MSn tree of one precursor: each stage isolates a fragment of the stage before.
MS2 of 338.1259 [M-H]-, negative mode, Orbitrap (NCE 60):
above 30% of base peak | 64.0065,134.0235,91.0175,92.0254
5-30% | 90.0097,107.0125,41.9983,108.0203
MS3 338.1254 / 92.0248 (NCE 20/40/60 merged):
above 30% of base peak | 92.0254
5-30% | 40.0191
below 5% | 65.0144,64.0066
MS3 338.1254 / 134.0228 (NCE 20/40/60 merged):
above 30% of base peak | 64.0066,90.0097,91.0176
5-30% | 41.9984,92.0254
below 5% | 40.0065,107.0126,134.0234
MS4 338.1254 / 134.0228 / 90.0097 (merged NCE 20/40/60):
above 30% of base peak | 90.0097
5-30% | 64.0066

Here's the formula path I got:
C17H16N5O3-, minus C12H14NO2 gives C5H2N4O-, minus CH2NO gives C4N3-
formula: C17H17N5O3
smiles: CCOc1nccn2c(CNC(=O)c3ccc(C(C)=O)cc3)nnc12
